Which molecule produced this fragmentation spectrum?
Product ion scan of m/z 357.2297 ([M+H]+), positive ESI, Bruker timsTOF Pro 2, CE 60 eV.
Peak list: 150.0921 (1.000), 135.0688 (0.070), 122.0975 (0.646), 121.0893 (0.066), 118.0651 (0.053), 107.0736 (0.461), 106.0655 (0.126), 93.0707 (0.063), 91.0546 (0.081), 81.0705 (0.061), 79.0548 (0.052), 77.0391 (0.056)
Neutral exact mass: 356.2212. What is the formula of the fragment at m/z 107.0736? C7H9N+. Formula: C20H28N4O2. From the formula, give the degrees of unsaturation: 9. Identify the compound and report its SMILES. c1c(OC)nc(C)c(CN2CC3CCCC3(c3nnc(CC)o3)C2)c1C.
